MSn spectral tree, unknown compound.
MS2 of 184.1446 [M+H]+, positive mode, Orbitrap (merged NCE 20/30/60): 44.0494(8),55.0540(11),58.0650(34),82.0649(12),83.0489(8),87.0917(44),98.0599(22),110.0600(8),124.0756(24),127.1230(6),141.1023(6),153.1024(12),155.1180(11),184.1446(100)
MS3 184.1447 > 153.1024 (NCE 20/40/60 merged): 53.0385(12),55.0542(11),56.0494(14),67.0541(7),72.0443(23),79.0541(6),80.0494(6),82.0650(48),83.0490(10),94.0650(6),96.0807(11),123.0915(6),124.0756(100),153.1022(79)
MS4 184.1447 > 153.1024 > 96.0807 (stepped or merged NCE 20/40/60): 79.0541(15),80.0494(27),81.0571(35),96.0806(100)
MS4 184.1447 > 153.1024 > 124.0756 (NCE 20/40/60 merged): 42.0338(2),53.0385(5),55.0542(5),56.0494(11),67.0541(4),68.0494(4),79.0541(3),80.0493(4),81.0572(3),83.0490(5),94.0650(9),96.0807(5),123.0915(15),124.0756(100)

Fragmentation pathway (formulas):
C9H18N3O+ -(CH5N)-> C8H13N2O+ -(C2H3NO)-> C6H10N+
C9H18N3O+ -(CH5N)-> C8H13N2O+ -(CH3N)-> C7H10NO+
Formula	C9H17N3O
Smiles	CN1CCNC(=O)C12CCNCC2
